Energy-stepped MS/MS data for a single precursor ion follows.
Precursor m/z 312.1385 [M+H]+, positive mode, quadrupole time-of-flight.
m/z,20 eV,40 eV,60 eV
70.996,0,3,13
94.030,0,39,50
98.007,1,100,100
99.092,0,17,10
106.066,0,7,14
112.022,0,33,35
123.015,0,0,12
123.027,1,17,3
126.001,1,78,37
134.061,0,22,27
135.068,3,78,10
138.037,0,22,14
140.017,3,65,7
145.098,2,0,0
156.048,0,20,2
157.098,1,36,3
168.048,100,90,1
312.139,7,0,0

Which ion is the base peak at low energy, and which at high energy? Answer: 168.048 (C8H10NOS+) and 98.007 (C4H4NS+), respectively.
- Fragment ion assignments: 168.048 C8H10NOS+; 157.098 C7H13N2O2+; 156.048 C7H10NOS+; 140.017 C6H6NOS+; 138.037 C7H8NS+; 126.001 C5H4NOS+; 123.027 C7H7S+; 123.015 C6H5NS+
- Formula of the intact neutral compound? C14H21N3O3S
- In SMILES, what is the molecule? O=C(CO)N1CCN(Cc2cnc(C3CCCO3)s2)CC1
